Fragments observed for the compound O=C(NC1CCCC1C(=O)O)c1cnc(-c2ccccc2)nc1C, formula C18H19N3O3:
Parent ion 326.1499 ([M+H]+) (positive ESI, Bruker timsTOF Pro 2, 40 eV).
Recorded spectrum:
94.0295 [34] [C5H4NO+] 142.0663 [5] 169.0772 [11] [C11H9N2+] 196.0878 [7] [C12H10N3+]
197.0721 [100] [C12H9N2O+] 215.0842 [5] 240.0778 [31] [C13H10N3O2+] 326.1510 [6] [C18H20N3O3+]
CCS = 182.0
